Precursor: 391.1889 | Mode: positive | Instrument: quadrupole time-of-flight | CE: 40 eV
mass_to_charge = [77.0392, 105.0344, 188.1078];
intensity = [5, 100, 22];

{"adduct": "[M+H]+", "neutral_mass": "390.1804", "formula": "C21H22N6O2", "fragments": "188.1078 C12H14NO+, 105.0344 C7H5O+, 77.0392 C6H5+", "smiles": "c1(C(=O)N2CCCC2(C)C(=O)NCc2nnnn2-c2ccccc2)ccccc1"}
